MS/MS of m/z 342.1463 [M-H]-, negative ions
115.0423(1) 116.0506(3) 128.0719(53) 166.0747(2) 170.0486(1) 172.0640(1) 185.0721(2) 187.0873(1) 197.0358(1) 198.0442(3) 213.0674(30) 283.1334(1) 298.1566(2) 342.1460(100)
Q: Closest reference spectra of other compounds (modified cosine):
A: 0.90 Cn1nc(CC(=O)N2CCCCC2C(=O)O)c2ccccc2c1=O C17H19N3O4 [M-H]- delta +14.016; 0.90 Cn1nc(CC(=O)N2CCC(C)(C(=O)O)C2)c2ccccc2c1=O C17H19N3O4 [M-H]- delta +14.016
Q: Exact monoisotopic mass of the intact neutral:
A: 343.1532
Q: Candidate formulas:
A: C18H21N3O4 (+1.1 ppm), C14H25F3NO3P (+3.4 ppm), C17H26ClNO4 (-4.3 ppm), C11H26FN5O2S2 (+6.9 ppm), C15H31Cl2NOS (+9.4 ppm); 51 CHNOPSFCl formulas within 10 ppm
Q: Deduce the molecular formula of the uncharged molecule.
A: C18H21N3O4
Q: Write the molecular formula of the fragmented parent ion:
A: C18H20N3O4-
Q: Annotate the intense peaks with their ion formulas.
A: 213.0674 C12H9N2O2-, 128.0719 C6H10NO2-, 116.0506 C8H6N-
Q: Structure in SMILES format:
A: CN(CC(=O)N1CCC(C(=O)O)CC1)C(=O)c1cccc(CC#N)c1
Q: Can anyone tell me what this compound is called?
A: 1-(2-{1-[3-(cyanomethyl)phenyl]-N-methylformamido}acetyl)piperidine-4-carboxylic acid
Q: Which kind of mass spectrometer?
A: Bruker timsTOF Pro 2
Q: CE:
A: 20/40/60 eV combined
Q: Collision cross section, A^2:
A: 177.8
